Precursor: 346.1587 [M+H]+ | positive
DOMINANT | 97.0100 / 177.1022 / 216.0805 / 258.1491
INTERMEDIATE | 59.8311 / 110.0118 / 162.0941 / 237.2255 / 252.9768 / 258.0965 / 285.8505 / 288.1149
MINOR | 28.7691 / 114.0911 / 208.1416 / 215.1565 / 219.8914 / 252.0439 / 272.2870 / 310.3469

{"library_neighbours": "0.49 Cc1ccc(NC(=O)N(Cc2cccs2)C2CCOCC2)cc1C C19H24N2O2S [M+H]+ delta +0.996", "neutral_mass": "345.1511", "candidate_formulas": "C18H23N3O2S (+0.9 ppm), C17H25ClFNO3 (+2.1 ppm), C12H28ClN3O4S (+7.3 ppm); 57 CHNOPSFCl formulas within 10 ppm", "formula": "C18H23N3O2S", "fragments": "258.0965 C15H16NOS+; 177.1022 C10H13N2O+; 97.0100 C5H5S+", "smiles": "O=C(C)Nc1cccc(C(C)NC(=O)N(CC)Cc2cccs2)c1", "instrument": "Bruker timsTOF Pro 2", "collision_energy": "20 eV", "ccs": "190.9"}
